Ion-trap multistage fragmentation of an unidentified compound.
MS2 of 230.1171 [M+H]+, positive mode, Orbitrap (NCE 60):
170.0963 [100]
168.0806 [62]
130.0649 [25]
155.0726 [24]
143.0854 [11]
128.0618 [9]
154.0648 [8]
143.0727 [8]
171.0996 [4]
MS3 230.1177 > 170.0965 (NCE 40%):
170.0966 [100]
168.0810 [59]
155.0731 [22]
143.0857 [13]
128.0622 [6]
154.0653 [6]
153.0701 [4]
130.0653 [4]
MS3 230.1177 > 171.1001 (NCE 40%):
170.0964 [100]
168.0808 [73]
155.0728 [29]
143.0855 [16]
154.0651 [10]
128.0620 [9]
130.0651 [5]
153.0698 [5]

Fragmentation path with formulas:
C14H16NO2+ -(C2H4O2)-> C12H12N+
1. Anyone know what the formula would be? C14H15NO2
2. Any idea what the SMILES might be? C(=O)(O)CC1CCCc2c1[nH]c1ccccc21
